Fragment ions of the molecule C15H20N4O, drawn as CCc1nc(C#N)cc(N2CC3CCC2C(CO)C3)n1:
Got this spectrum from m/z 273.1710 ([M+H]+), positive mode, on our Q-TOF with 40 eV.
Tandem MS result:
77.0392[5%] 79.0550[21%] 81.0705[4%] 91.0548[14%] 94.0404[4%] 105.0703[6%] 106.0404[6%] 107.0862[10%] 132.0563[3%] 149.0829[100%] 161.0828[36%] 162.0902[15%] 187.0987[3%] 188.1065[3%] 189.1142[4%] 243.1621[4%] 255.1607[3%] 273.1718[99%]
CCS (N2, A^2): 169.6
